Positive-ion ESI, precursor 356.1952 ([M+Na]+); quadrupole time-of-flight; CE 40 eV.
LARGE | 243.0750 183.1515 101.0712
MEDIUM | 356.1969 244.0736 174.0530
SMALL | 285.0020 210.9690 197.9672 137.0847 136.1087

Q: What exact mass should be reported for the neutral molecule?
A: 333.2052
Q: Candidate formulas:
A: C15H28FN3O4 (-1.2 ppm), C18H27N3O3 (+2.2 ppm), C13H27F4N3O2 (+6.1 ppm), C13H25F2N7O (-8.7 ppm), C15H28F5NO (-9.4 ppm); 18 CHNOPSFCl formulas within 10 ppm
Q: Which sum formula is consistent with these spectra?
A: C18H27N3O3
Q: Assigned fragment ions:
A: 243.0750 C11H12N2NaO3+; 183.1515 C10H19N2O+; 101.0712 C4H9N2O+
Q: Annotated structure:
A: CC(=O)Nc1cccc(OCCNC(=O)N(C)C2CCCCC2)c1
